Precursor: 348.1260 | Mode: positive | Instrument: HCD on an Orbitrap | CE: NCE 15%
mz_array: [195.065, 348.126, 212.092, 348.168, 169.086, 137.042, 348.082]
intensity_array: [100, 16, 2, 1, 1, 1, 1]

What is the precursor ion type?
[M+H]+
Neutral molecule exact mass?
347.1191
State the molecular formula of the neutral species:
C18H21NO4S
Main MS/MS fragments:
195.065 C10H11O4+
Calculate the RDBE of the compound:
9
Functional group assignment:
amide; methoxy; benzene ring; thiophene
Structure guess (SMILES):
COc1cc(C(=O)NCC2(c3cccs3)CC2)cc(OC)c1OC
